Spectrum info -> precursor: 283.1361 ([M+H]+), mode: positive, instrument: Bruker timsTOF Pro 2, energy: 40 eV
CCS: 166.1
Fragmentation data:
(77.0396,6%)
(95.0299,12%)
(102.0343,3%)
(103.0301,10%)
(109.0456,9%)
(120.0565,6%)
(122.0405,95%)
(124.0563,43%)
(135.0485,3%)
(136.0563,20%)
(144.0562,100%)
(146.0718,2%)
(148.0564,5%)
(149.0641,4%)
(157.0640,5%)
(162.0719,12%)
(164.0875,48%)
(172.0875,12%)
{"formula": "C16H15FN4", "smiles": "N#Cc1ccc(NC2CCN(c3ccccc3F)C2)nc1"}
